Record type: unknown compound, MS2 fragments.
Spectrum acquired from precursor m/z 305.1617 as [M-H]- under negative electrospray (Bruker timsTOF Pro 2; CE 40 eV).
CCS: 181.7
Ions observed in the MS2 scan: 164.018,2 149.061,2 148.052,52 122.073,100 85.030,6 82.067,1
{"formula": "C15H22N4O3", "smiles": "Cc1cc(NC(=O)N2CC(C)OC3(CCOC3)C2)nnc1C"}
